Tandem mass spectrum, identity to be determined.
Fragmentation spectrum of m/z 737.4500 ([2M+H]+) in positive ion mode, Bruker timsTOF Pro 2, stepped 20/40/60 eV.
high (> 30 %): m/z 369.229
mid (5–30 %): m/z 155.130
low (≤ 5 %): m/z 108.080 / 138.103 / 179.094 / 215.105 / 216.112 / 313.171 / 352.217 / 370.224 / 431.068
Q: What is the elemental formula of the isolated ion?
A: C42H57N8O4+
Q: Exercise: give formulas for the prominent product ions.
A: 369.229 C21H29N4O2+, 155.130 C7H15N4+, 138.103 C7H12N3+
Q: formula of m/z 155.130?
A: C7H15N4+
Q: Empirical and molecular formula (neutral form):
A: C21H28N4O2
Q: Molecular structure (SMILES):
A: CC(C)c1nnc(CNC(=O)C2CC23CC(C)(C)Oc2ccccc23)n1C
